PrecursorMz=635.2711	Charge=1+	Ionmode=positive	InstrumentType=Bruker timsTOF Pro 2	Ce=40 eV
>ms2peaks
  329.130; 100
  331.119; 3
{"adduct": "[2M+Na]+", "formula": "C16H22N2O2S", "fragments": "329.130 C16H22N2NaO2S+"}
